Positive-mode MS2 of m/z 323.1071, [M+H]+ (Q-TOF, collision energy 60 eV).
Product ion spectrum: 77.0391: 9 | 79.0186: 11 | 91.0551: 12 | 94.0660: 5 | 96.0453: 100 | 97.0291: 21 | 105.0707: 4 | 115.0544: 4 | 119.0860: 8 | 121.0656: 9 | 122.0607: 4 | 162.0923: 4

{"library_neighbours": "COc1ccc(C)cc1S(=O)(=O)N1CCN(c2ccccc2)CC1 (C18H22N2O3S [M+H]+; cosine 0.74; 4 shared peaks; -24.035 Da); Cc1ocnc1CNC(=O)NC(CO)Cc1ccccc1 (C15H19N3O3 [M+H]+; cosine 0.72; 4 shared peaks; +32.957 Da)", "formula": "C15H18N2O4S", "fragments": "96.0453 C5H6NO+; 91.0551 C7H7+; 79.0186 C5H3O+", "name": "5-[(7-methyl-2,3,4,5-tetrahydro-1,4-benzoxazepin-4-yl)methyl]furan-2-sulfonamide", "smiles": "c1(CN2CCOc3ccc(C)cc3C2)ccc(S(N)(=O)=O)o1"}
